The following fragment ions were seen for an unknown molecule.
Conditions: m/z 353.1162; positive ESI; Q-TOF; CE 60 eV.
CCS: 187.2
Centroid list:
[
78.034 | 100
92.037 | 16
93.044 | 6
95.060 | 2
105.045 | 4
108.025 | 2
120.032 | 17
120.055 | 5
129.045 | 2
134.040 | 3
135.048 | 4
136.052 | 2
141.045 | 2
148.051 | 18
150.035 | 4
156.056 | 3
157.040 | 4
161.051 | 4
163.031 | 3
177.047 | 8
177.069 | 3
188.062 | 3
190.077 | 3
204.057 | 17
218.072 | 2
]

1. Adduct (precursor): [M+H]+
2. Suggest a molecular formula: C17H13FN6O2
3. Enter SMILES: O=C(Cn1nc2ccccn2c1=O)Nc1ccc(-n2cccn2)c(F)c1
